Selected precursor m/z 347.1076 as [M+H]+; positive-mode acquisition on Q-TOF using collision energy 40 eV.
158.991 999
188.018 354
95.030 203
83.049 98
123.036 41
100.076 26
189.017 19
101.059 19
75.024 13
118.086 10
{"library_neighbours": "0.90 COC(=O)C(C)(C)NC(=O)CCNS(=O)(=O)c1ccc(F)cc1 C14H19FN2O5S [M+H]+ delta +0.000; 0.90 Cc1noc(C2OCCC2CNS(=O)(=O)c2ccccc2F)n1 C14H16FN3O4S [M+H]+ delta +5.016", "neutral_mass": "346.0999", "formula": "C14H19FN2O5S", "smiles": "Fc1ccc(S(=O)(=O)NCCC(=O)NC(C)C(C)C(=O)O)cc1"}
